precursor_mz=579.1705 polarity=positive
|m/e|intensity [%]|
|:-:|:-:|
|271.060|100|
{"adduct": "[M+H]+", "formula": "C27H30O14", "fragments": "271.060 C15H11O5+", "smiles": "CC1OC(Oc2ccc(-c3cc(=O)c4c(O)cc(OC5OC(CO)C(O)C(O)C5O)cc4o3)cc2)C(O)C(O)C1O", "instrument": "Orbitrap ID-X", "collision_energy": "NCE 30%"}
